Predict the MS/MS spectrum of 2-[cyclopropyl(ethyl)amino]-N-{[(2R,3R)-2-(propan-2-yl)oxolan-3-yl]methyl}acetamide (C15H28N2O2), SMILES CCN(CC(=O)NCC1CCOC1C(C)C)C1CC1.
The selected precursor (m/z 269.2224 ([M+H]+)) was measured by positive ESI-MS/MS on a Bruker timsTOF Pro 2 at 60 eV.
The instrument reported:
[70.066,10] <C4H8N+> | [81.070,3] <C6H9+> | [82.066,4] <C5H8N+> | [83.074,5] <C5H9N+> | [84.082,7] <C5H10N+> | [98.097,100] <C6H12N+>
CCS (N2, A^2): 168.9
